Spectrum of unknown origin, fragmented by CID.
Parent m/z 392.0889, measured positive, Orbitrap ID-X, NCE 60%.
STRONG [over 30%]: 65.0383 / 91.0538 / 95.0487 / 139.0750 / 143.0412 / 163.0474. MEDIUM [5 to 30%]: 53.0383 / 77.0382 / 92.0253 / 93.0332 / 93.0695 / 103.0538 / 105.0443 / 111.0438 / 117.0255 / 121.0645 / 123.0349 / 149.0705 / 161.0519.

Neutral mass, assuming [M+H]+: 392.0889 - 1.0073 = 391.0816 Da.
Mass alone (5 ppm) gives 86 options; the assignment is C15H16F3N3O4S, error +0.7 ppm, RDBE 8.
Breaking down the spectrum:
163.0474 C6H6F3N2+, loss of C9H11NO4S
143.0412 C6H5F2N2+, loss of C9H12FNO4S
95.0487 C6H7O+, loss of C9H10F3N3O3S
91.0538 C7H7+, loss of C8H10F3N3O4S
65.0383 C5H5+, loss of C10H12F3N3O4S
Fragments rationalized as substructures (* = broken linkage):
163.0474 *C(C)n1ccc(C(F)(F)F)n1
95.0487 *Oc1cccc(*)c1
The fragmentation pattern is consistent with c1cc(OCC)cc(S(=O)(=O)NC(=O)C(C)n2ccc(C(F)(F)F)n2)c1, formula C15H16F3N3O4S.
